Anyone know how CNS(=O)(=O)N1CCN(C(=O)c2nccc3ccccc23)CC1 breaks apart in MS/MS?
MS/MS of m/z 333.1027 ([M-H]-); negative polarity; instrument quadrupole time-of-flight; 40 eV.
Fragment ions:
81.0449(54) 93.9973(182) 111.0554(58) 128.0510(1000) 135.0215(81) 142.0666(58) 197.0735(221) 240.1139(131) 241.1228(61)
CCS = 182.5
